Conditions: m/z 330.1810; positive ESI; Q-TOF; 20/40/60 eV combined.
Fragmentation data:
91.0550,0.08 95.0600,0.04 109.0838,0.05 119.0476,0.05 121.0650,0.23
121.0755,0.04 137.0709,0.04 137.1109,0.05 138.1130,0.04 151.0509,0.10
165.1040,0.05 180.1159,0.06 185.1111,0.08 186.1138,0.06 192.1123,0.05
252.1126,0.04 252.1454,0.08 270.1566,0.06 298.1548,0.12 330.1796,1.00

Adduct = [M+H]+
Neutral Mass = 329.1739
Precursor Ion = C18H24N3O3+
Fragments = 298.1548 C17H20N3O2+; 121.0650 C8H9O+; 91.0550 C7H7+
Neutral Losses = CH4O (methanol) to 298.1548
Diagnostic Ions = 91.0550 = benzyl/tropylium
Formula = C18H23N3O3
Rdbe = 9
Groups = amide; methoxy; benzene ring; imidazole
Smiles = CCn1ccnc1C1OCCC1NC(=O)C(OC)c1ccccc1
